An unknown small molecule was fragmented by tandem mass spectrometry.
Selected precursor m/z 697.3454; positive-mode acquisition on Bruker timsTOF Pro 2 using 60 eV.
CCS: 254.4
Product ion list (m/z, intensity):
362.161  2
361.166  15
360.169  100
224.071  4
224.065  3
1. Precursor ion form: [2M+Na]+
2. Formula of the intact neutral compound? C20H23N3O2
3. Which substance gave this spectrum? (3S)-2-acetyl-N-methyl-N-[2-(pyridin-2-yl)ethyl]-1,2,3,4-tetrahydroisoquinoline-3-carboxamide
4. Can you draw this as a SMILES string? CC(=O)N1Cc2ccccc2CC1C(=O)N(C)CCc1ccccn1
